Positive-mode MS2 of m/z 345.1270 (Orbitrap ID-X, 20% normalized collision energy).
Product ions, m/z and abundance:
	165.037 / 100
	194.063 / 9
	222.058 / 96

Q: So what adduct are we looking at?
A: [M+H]+
Q: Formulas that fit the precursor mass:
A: C16H14F2N6O (0.0 ppm), C18H20N2O3S (+0.8 ppm), C19H13FN6 (+3.3 ppm), C14H19F2N4O2P (-4.8 ppm); 42 CHNOPSFCl formulas within 5 ppm
Q: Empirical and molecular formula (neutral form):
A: C18H20N2O3S
Q: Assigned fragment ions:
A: 222.058 C11H12NO2S+, 194.063 C10H12NOS+, 165.037 C9H9OS+
Q: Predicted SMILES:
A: COc1cccc(NC(=O)CNC(=O)c2cc3c(s2)CCCC3)c1
